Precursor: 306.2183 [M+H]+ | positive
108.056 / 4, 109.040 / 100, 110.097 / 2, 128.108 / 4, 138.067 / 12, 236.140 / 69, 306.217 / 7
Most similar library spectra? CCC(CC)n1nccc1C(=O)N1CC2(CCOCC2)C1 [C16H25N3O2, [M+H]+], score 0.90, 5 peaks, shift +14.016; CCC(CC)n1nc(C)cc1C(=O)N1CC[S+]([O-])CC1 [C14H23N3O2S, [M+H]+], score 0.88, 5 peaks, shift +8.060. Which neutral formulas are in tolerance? C10H27N9S (0.0 ppm), C17H27N3O2 (+2.3 ppm), C16H32ClNO2 (-3.7 ppm), C10H24FN9O (+7.3 ppm), C14H31N3O2S (-8.8 ppm); 9 CHNOPSFCl formulas within 10 ppm. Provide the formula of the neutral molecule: C17H27N3O2. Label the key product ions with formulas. 236.140 C12H18N3O2+; 138.067 C6H8N3O+; 109.040 C5H5N2O+. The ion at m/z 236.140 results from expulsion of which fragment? C5H10. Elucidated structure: CCC(CC)n1nc(C)cc1C(=O)N1CC(C2CCOC2)C1. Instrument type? Bruker timsTOF Pro 2. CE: 20/40/60 eV combined. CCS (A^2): 176.7.
